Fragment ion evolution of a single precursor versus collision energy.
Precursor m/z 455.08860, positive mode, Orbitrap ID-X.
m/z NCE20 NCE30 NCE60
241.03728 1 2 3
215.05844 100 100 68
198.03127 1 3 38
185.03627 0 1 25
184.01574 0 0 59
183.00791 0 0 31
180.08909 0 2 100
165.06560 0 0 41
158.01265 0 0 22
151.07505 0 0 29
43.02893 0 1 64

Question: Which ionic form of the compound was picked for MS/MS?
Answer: [M+H]+
Question: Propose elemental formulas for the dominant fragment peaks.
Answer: 215.05844 C9H12ClN2O2+; 198.03127 C9H9ClNO2+; 184.01574 C8H7ClNO2+; 165.06560 C8H9N2O2+; 43.02893 CH3N2+
Question: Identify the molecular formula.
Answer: C19H20Cl2N4O5
Question: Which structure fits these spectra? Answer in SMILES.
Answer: COc1c(Cl)cc(C=NNC(=O)NN=Cc2cc(Cl)c(OC)c(OC)c2)cc1OC
